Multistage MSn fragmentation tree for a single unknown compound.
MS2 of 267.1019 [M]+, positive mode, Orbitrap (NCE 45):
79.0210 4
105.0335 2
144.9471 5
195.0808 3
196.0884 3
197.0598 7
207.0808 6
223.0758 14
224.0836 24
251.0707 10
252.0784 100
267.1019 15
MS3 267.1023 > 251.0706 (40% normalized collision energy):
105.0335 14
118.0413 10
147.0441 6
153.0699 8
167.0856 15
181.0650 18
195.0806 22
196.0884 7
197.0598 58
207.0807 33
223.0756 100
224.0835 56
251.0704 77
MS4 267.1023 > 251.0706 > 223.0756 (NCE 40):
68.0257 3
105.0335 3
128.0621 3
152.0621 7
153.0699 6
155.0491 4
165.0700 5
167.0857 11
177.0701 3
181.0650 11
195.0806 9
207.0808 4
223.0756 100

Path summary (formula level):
C17H15O3+ -(CH4)-> C16H11O3+ -(CO)-> C15H11O2+
Q: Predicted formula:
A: C17H15O3+
Q: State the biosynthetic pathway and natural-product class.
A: Shikimates and Phenylpropanoids / Flavonoids
Q: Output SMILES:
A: c12cc(O)c(C)c(OC)c1ccc(-c1ccccc1)[o+]2
Q: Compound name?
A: Dracorhodin
Q: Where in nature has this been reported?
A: Calamus draco
